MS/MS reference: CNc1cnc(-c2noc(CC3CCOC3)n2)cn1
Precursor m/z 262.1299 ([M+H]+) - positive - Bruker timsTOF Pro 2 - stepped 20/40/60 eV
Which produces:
strong (>30%): 150.078 151.065 262.130
medium (5-30%): 69.034 81.045 136.038
weak (<5%): 81.033 108.044 108.056 109.027 109.051 113.060 120.043 123.067
Collision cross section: 158.9
